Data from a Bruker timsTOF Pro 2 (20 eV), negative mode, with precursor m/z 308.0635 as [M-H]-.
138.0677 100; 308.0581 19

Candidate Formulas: C11H19NO5S2 (+1.0 ppm), C14H16ClN3OS (+1.7 ppm), C9H11ClF3N7 (-2.8 ppm), C12H12FN5O2S (+3.9 ppm), C6H15Cl2F2N7O (+7.9 ppm); 60 CHNOPSFCl formulas within 10 ppm
Formula: C14H16ClN3OS
Precursor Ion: C14H15ClN3OS-
Name: N-(2-chloro-4,5,6,7-tetrahydro-1-benzothiophen-4-yl)-4,5-dimethyl-1H-pyrazole-3-carboxamide
Smiles: Cc1[nH]nc(C(=O)NC2CCCc3sc(Cl)cc32)c1C
